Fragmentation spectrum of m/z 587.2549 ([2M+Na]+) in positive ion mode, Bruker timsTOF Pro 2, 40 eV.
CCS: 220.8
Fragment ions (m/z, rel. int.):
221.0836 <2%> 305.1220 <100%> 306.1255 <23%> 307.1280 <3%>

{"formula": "C12H18N4O4"}
